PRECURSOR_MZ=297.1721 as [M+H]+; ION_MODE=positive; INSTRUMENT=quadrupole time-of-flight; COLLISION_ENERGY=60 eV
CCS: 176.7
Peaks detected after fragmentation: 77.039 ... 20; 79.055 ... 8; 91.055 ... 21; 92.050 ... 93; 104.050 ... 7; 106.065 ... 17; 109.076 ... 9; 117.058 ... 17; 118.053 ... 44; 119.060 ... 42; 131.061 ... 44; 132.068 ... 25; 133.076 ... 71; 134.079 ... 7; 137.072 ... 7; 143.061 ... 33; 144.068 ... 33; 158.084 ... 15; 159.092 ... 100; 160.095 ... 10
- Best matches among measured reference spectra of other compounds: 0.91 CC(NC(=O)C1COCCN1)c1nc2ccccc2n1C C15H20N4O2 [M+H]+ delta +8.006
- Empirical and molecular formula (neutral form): C17H20N4O
- Determine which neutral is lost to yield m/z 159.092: C7H10N2O
- Degrees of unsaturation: 10
- Groups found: benzene ring, pyridine, imidazole
- Elucidated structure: CCOc1ccc(NC(C)c2nc3ccccc3n2C)cn1
- Molecule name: 6-ethoxy-N-[1-(1-methyl-1H-1,3-benzodiazol-2-yl)ethyl]pyridin-3-amine
